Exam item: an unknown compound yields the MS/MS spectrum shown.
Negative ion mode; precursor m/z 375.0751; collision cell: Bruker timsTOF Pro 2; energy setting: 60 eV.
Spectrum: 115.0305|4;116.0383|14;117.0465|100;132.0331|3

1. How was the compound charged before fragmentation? [M-H]-
2. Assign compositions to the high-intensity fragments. 116.0383 C7H4N2-, 115.0305 C7H3N2-
3. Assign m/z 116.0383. C7H4N2-
4. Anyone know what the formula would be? C14H15F3N4O3S
5. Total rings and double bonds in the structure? 8
6. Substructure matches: lactam, sulfonamide, pyridine, trifluoromethyl
7. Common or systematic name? N-[2-oxo-1-(2,2,2-trifluoroethyl)piperidin-3-yl]-1H-pyrrolo[2,3-b]pyridine-3-sulfonamide
8. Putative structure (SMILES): O=C1C(NS(=O)(=O)c2c[nH]c3ncccc23)CCCN1CC(F)(F)F
